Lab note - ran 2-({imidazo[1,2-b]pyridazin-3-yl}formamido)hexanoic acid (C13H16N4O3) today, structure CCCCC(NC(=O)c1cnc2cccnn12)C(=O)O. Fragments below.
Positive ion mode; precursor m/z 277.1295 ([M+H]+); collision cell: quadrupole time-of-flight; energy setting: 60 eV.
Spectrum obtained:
| m/z | INTENSITY | Annotation |
| ----- | ----- | ----- |
| 79.030 | 21 |  |
| 80.037 | 3 |  |
| 92.037 | 4 |  |
| 93.045 | 37 |  |
| 119.048 | 22 |  |
| 120.056 | 100 | C6H6N3+ |
| 146.035 | 5 | C7H4N3O+ |
| 148.050 | 3 | C7H6N3O+ |
Collision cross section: 170.6
